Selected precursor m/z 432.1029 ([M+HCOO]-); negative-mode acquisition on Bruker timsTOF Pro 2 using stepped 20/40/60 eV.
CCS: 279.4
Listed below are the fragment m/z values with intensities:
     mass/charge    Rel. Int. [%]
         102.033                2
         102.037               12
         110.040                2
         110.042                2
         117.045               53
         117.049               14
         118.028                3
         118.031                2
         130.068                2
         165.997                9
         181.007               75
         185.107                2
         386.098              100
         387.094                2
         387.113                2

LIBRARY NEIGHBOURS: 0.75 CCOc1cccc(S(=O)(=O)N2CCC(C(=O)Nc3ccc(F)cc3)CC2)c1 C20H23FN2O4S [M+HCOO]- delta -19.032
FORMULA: C19H18FN3O3S
PRECURSOR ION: C20H19FN3O5S-
FRAGMENTS: 386.098 C19H17FN3O3S-; 181.007 C7H5N2O2S-
SMILES: N#Cc1ccc(S(=O)(=O)N2CCC(C(=O)Nc3ccc(F)cc3)CC2)cc1
